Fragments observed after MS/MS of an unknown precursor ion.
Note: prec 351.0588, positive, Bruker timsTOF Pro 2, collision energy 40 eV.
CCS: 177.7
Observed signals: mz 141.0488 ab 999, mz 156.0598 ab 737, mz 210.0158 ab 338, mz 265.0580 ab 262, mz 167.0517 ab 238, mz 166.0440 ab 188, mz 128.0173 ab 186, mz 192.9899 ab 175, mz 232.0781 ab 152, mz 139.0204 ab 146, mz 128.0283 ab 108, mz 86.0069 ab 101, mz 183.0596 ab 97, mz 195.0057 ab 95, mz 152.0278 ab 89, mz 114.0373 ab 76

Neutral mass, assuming [M+H]+: 351.0588 - 1.0073 = 350.0515 Da.
Note: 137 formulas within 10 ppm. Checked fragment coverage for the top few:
C14H12ClFN6S -0.4 ppm, 100%
C11H15FN4O4S2 -1.0 ppm, 100%
C12H8F2N8OS +1.5 ppm, 98%
C9H9F3N8O2S -1.7 ppm, 100%
C14H14N4O3S2 +2.3 ppm, 100%
Fragment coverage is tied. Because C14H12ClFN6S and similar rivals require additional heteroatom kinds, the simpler C14H14N4O3S2 is chosen (+2.3 ppm; RDBE 10).
Breaking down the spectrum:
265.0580 C11H13N4S2+, loss of C3H2O3
183.0596 C8H11N2OS+, loss of C6H4N2O2S
141.0488 C6H9N2S+, loss of C8H6N2O3S
86.0069 C3H4NS+, loss of C11H11N3O3S
Substructures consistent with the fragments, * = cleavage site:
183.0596 *Cc1csc(N(CC)C(C)=O)n1
141.0488 *Cc1csc(N(*)CC)n1
86.0069 *c1csc(*)n1
The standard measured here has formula C14H14N4O3S2 and structure CCN(C(C)=O)c1nc(Cn2nc(-c3cccs3)oc2=O)cs1.
